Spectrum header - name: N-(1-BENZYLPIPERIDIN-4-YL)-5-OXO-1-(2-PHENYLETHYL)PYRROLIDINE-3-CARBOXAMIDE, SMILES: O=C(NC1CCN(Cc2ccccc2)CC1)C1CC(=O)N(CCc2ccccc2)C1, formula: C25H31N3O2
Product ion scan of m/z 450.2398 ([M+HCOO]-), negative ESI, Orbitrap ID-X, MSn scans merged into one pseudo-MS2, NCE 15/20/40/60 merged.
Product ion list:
Abundant | 44.9977
Less abundant | 271.1453, 300.1711, 404.2342
Low abundance | 41.9983, 189.0780, 243.1502, 450.2389
